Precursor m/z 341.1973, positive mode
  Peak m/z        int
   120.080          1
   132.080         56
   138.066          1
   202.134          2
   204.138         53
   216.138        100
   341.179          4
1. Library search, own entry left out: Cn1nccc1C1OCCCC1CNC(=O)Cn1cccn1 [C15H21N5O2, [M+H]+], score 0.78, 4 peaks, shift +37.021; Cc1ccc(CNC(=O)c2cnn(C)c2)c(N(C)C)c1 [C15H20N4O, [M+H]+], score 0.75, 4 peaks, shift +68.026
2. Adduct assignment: [M+H]+
3. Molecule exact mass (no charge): 340.1899
4. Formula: C19H24N4O2
5. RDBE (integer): 10
6. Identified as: 1-METHYL-N-{[1-(3-METHYLBUTANOYL)-2,3-DIHYDRO-1H-INDOL-5-YL]METHYL}-1H-PYRAZOLE-5-CARBOXAMIDE
7. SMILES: CC(C)CC(=O)N1CCc2cc(CNC(=O)c3ccnn3C)ccc21
8. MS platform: Orbitrap ID-X
9. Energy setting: NCE 20%
